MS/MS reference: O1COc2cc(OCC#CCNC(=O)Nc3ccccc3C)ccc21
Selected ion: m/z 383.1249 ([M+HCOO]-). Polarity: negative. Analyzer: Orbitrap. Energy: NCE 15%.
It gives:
{44.998, 89} {66.034, 15} {137.024, 100} {199.087, 71}
